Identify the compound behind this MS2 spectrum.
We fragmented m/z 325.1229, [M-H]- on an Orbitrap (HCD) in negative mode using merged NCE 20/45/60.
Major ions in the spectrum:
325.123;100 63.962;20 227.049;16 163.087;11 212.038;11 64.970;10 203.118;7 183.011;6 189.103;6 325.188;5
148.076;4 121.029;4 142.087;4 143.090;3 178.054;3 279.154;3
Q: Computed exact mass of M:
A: 326.1300
Q: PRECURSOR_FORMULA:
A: C15H21N2O4S-
Q: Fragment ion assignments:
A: 227.049 C9H11N2O3S-; 212.038 C9H10NO3S-; 63.962 O2S-
Q: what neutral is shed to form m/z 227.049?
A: C6H10O
Q: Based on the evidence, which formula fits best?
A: C15H22N2O4S
Q: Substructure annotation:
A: amide, sulfonamide, benzene ring
Q: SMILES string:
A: CN(C)C(=O)c1cccc(S(=O)(=O)NC2CCCOCC2)c1
Q: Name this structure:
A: N,N-dimethyl-3-[(oxepan-4-yl)sulfamoyl]benzamide
